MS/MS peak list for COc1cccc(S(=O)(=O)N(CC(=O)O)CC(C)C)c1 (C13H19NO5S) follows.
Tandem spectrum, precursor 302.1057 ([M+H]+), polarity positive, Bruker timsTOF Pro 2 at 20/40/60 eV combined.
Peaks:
63.0232(3.5) "C5H3+"
77.0389(79.2) "C6H5+"
79.0547(4.9) "C6H7+"
86.0967(57.9) "C5H12N+"
92.0264(56.1) "C6H4O+"
107.0500(100.0) "C7H7O+"
121.0654(2.3)
171.0115(48.3) "C7H7O3S+"
173.0079(3.2)
200.0380(36.8) "C8H10NO3S+"
256.1003(84.9) "C12H18NO3S+"
Ion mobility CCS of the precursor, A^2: 161.1
